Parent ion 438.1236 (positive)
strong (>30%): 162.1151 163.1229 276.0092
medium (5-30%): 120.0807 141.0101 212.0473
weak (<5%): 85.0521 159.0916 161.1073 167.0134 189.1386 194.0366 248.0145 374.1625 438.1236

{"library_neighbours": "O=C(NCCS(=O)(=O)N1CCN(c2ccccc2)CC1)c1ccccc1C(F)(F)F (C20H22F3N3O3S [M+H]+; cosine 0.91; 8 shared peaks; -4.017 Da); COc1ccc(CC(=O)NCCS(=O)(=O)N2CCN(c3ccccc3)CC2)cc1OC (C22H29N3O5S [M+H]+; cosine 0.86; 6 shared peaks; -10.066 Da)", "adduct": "[M+H]+", "candidate_formulas": "C22H15N9S (-1.8 ppm), C20H24ClN3O4S (-2.9 ppm), C15H21F2N5O6S (-4.0 ppm); 123 CHNOPSFCl formulas within 5 ppm", "formula": "C20H24ClN3O4S", "groups": "amide; aniline nitrogen; sulfonamide; benzene ring; piperazine; aryl chloride", "smiles": "c1ccc(N2CCN(S(=O)(=O)CCNC(=O)COc3ccc(Cl)cc3)CC2)cc1", "instrument": "Orbitrap ID-X", "collision_energy": "30% (normalized)"}
